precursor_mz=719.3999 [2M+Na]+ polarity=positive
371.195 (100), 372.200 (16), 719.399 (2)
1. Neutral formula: C19H28N2O4
2. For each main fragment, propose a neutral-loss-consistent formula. 371.195 C19H28N2NaO4+
3. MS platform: Bruker timsTOF Pro 2
4. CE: 20 eV
5. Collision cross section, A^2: 261.5
